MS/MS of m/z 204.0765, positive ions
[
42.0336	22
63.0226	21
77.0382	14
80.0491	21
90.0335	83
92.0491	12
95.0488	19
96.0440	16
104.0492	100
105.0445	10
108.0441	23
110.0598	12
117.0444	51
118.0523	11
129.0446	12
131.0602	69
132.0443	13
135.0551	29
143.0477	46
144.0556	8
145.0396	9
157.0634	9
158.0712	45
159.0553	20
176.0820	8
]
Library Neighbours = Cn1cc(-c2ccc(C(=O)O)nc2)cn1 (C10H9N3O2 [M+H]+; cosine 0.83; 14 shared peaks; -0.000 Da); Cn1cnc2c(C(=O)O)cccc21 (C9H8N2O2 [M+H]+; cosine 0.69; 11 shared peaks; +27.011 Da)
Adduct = [M+H]+
Formula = C10H9N3O2
Fragments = 158.0712 C9H8N3+; 143.0477 C8H5N3+; 129.0446 C8H5N2+; 108.0441 C6H6NO+; 96.0440 C5H6NO+; 90.0335 C6H4N+; 80.0491 C5H6N+; 63.0226 C5H3+
Smiles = c1(C(=O)O)cccnc1-c1cnn(C)c1
Instrument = Orbitrap ID-X
Collision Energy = 60% (normalized)
